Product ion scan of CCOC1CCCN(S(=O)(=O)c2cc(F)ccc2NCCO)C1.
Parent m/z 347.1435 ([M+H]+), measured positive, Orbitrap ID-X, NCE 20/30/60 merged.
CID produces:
m/e,norm. int.,ion
84.081,100,C5H10N+
109.045,41,C7H6F+
110.040,24,C6H5FN+
158.007,37,C6H5FNOS+
200.018,52,C8H7FNO2S+
218.028,25,C8H9FNO3S+
301.102,69,C13H18FN2O3S+
347.143,32,C15H24FN2O4S+
